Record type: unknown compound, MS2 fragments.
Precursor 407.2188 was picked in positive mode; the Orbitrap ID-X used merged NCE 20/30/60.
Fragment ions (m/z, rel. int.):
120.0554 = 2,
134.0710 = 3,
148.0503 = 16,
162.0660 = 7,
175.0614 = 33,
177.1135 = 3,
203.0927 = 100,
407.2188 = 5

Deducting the [M+H]+ adduct from the precursor gives 407.2188 - 1.0073 = 406.2115 Da.
Taking C22H26N6O2 from the 50 candidates at 5 ppm (-0.5 ppm error, RDBE 13).
Interpretation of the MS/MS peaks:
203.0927 C10H11N4O+, loss of C12H16N2O
175.0614 C8H7N4O+, loss of C14H20N2O
162.0660 C8H8N3O+, loss of C14H19N3O
148.0503 C7H6N3O+, loss of C15H21N3O
134.0710 C7H8N3+, loss of C15H19N3O2
Product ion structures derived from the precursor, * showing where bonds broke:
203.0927 *C(=O)c1cn(C)nc1-c1cnn(CC)c1
175.0614 *C(=O)c1cn(C)nc1-c1cnn(*)c1
These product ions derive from CCn1cc(-c2nn(C)cc2C(=O)NC2CCCN(c3ccc(C)cc3)C2=O)cn1, molecular formula C22H26N6O2.
